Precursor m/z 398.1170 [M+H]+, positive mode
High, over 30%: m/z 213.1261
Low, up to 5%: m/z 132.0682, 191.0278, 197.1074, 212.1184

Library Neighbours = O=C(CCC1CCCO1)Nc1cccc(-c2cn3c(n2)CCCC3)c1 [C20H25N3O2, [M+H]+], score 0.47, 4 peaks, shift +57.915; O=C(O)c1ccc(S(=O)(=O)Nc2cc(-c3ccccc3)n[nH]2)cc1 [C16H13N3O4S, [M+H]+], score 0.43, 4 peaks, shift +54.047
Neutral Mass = 397.1096
Candidate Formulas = C20H19N3O4S (+0.2 ppm), C19H21ClFNO5 (+1.2 ppm), C25H16FNO3 (-4.3 ppm); 84 CHNOPSFCl formulas within 5 ppm
Formula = C20H19N3O4S
Fragments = 213.1261 C13H15N3+; 212.1184 C13H14N3+; 197.1074 C13H13N2+
Smiles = O=S(=O)(Nc1ccccc1-c1cn2c(n1)CCCC2)c1ccc2c(c1)OCO2
Instrument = Orbitrap ID-X
Collision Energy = NCE 45
